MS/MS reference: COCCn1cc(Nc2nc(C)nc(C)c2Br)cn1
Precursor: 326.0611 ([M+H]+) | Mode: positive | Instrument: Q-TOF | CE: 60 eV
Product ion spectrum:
strong (>30%): 93.0452 94.0527 107.0479 107.0610 119.0610 120.0557 131.0481 131.9449 132.0556 133.0512 134.0713 147.0671 148.0745 160.0749 185.9788 186.9860 191.0928 213.9980 238.9930 280.0192
